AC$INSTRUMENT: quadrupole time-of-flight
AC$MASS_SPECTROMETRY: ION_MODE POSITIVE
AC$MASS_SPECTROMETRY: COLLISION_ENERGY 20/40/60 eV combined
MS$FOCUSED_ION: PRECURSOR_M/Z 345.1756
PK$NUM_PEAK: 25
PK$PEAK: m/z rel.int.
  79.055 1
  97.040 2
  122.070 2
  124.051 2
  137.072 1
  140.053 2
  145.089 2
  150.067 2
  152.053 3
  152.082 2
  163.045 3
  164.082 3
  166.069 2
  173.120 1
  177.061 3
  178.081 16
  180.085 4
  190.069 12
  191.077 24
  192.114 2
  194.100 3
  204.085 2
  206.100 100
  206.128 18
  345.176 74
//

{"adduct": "[M+H]+", "formula": "C18H24N4OS", "groups": "piperidine; thiazole", "smiles": "C(C)Oc1nccnc1N1CCCC(c2nc3c(s2)CCCC3)C1"}
